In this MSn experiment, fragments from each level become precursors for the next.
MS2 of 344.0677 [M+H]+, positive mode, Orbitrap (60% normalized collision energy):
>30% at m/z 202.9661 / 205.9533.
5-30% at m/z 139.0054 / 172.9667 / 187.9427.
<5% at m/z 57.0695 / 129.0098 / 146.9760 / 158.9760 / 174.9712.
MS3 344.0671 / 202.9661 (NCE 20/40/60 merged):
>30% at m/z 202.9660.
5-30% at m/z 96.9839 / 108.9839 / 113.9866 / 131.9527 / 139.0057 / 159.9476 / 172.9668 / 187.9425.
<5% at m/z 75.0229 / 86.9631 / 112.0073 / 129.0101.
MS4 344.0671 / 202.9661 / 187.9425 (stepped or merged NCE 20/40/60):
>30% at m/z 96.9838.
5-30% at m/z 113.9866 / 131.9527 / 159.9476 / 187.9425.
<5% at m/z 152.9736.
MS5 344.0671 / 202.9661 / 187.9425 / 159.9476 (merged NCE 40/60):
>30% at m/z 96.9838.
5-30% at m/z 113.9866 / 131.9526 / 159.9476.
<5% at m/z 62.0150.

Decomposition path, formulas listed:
C13H16Cl2N5O2+, minus C5H11N5 gives C8H5Cl2O2+, minus CH3 gives C7H2Cl2O2+, minus CO gives C6H2Cl2O+
Elemental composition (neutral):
C13H15Cl2N5O2
Proposed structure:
c1c(Cl)cc(C(=O)Nc2nnn(CCCC)n2)c(OC)c1Cl
